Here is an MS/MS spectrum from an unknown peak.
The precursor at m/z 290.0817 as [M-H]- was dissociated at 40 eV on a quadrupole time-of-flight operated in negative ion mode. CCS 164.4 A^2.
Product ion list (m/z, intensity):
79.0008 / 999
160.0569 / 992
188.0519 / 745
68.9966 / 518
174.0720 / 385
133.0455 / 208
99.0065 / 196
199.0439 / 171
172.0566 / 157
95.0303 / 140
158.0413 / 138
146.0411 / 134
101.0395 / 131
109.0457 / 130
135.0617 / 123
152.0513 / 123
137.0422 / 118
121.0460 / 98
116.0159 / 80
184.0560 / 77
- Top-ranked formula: C13H13F4NO2
- Which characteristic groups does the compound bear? amide, benzene ring, trifluoromethyl, aryl fluoride
- SMILES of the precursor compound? O=C(COCC(F)(F)F)NC1CC1c1cccc(F)c1
